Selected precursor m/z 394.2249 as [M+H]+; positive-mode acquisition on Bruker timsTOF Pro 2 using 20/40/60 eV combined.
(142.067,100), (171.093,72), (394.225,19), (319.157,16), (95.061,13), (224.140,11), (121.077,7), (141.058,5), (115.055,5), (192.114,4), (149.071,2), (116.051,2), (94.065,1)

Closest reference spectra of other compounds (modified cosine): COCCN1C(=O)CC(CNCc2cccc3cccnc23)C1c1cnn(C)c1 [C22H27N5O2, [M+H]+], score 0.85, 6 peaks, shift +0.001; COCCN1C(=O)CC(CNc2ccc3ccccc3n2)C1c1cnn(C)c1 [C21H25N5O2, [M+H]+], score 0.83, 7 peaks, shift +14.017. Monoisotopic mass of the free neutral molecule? 393.2165. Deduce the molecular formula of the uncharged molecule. C22H27N5O2. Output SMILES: COCCN1C(=O)CC(CNCc2ccc3ncccc3c2)C1c1cnn(C)c1.
